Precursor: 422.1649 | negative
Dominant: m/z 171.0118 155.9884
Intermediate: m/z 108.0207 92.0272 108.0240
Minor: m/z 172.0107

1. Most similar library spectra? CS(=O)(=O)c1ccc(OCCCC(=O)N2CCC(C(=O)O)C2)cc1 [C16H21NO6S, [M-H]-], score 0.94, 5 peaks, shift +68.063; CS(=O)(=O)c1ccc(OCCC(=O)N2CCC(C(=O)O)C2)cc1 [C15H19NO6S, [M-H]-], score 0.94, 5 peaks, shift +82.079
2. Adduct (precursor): [M+HCOO]-
3. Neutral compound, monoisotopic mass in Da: 377.1661
4. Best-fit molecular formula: C20H27NO4S
5. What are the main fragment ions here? 171.0118 C7H7O3S-, 155.9884 C6H4O3S-, 92.0272 C6H4O-
6. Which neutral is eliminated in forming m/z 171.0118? C14H21NO3
7. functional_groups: amide; sulfone; benzene ring
8. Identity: N-(adamantan-1-yl)-2-(4-methanesulfonylphenoxy)propanamide
9. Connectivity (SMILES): CC(Oc1ccc(S(C)(=O)=O)cc1)C(=O)NC12CC3CC(CC(C3)C1)C2
10. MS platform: Bruker timsTOF Pro 2
11. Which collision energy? 60 eV
12. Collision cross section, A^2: 204.5
